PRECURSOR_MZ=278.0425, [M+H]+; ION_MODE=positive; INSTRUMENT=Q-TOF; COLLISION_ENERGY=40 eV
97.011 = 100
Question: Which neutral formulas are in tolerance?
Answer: C6H10F3N3O4S (+2.9 ppm), C12H11N3OS2 (+3.1 ppm), C11H7F4NO3 (-3.5 ppm), C7H11F4N3S2 (+7.8 ppm), C14H12ClNOS (+8.7 ppm); 46 CHNOPSFCl formulas within 10 ppm
Question: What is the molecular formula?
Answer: C12H11N3OS2
Question: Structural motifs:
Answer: thiophene
Question: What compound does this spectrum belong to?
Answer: N,5-bis[(thiophen-3-yl)methyl]-1,3,4-oxadiazol-2-amine
Question: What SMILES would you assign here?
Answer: c1cc(CNc2nnc(Cc3ccsc3)o2)cs1
